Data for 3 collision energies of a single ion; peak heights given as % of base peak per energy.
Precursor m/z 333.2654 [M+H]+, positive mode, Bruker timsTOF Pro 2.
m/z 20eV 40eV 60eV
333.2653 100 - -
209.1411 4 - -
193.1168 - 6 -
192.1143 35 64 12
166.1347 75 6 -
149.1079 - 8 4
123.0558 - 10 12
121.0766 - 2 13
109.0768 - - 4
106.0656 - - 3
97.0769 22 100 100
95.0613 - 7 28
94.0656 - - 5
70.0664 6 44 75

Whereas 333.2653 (C19H33N4O+) is the most intense fragment under gentle conditions, 97.0769 (C5H9N2+) prevails under harsh ones.
Question: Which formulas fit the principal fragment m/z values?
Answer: 192.1143 C10H14N3O+, 166.1347 C9H16N3+, 123.0558 C6H7N2O+, 121.0766 C7H9N2+, 97.0769 C5H9N2+, 95.0613 C5H7N2+, 70.0664 C4H8N+
Question: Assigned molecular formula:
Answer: C19H32N4O
Question: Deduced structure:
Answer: CC(CC1CCCCC1)NC(=O)N1CCCC1Cc1ccnn1C
Question: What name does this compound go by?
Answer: (2S)-N-[(2S)-1-cyclohexylpropan-2-yl]-2-[(1-methyl-1H-pyrazol-5-yl)methyl]pyrrolidine-1-carboxamide
